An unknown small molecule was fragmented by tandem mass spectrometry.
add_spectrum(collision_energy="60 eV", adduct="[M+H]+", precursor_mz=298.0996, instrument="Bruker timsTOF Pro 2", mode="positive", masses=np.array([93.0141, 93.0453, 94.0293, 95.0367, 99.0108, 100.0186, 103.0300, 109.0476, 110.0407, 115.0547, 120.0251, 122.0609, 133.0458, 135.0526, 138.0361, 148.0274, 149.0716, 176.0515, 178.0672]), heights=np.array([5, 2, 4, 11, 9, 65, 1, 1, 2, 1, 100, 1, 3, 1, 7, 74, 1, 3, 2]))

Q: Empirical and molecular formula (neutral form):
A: C16H12FN3O2
Q: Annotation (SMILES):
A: CC1CN(C(=O)c2cccc(F)c2C#N)c2cccnc2O1
